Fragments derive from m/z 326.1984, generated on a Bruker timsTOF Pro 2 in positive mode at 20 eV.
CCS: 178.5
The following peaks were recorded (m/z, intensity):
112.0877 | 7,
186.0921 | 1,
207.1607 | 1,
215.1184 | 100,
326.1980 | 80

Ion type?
[M+H]+
Top-ranked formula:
C18H23N5O
Connectivity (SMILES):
CCc1nnc(CN2CCCC(c3nc4ccccc4o3)C2)n1C
